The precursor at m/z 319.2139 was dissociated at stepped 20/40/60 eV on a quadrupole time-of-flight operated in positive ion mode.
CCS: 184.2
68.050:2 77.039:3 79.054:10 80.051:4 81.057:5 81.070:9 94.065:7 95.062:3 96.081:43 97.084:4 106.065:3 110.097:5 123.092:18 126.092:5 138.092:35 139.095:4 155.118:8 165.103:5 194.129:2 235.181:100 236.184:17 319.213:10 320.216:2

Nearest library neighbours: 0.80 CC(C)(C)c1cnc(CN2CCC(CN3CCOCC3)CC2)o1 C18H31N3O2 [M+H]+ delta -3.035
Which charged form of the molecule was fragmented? [M+H]+
Theoretical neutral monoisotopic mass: 318.2056
Formulas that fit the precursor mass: C17H26N4O2 (+3.3 ppm), C14H30N4O2S (-7.3 ppm), C12H24F2N8 (-8.1 ppm), C10H23FN10O (+8.1 ppm); 14 CHNOPSFCl formulas within 10 ppm
Formula: C17H26N4O2
Major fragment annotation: 235.181 C14H23N2O+; 138.092 C8H12NO+; 96.081 C6H10N+
Mass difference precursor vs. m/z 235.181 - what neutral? C3H4N2O
In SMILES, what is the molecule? Cc1nc(C2(NCc3ncc(C(C)(C)C)o3)CCCCC2)no1
